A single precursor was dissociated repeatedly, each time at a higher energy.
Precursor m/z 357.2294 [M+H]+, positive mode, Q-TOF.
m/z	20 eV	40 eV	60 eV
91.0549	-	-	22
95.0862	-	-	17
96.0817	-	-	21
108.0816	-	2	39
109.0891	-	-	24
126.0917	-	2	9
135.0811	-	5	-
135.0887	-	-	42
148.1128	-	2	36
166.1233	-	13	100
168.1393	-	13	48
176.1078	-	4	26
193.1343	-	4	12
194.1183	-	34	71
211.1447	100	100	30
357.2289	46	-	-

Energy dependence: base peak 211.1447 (C11H19N2O2+) at low CE -> 166.1233 (C10H16NO+) at high CE.
Q: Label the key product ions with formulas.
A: 211.1447 C11H19N2O2+; 194.1183 C11H16NO2+; 193.1343 C11H17N2O+; 176.1078 C11H14NO+; 168.1393 C10H18NO+; 166.1233 C10H16NO+; 148.1128 C10H14N+; 109.0891 C7H11N+
Q: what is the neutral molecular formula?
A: C20H28N4O2
Q: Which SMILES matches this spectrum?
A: Cn1c(CCN2CCC(C3OCCC3C(N)=O)CC2)nc2ccccc21
